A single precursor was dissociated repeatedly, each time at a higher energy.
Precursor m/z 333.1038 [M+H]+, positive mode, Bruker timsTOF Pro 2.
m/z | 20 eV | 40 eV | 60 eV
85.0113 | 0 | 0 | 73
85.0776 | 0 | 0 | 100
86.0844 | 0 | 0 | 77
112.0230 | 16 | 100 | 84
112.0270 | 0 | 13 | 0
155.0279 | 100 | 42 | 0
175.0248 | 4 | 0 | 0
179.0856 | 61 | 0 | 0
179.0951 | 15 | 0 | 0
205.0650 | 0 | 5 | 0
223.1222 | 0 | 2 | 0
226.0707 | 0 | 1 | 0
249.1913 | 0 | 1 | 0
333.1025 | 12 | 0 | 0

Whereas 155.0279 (C6H7N2OS+) is the most intense fragment under gentle conditions, 85.0776 (C4H9N2+) prevails under harsh ones.
1. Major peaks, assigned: 179.0856 C6H15N2O2S+; 155.0279 C6H7N2OS+; 112.0230 C5H6NS+; 86.0844 C4H10N2+; 85.0776 C4H9N2+
2. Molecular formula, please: C12H20N4O3S2
3. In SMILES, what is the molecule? CCS(=O)(=O)N1CCN(C(=O)NCc2nc(C)cs2)CC1
4. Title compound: 4-(ethanesulfonyl)-N-[(4-methyl-1,3-thiazol-2-yl)methyl]piperazine-1-carboxamide
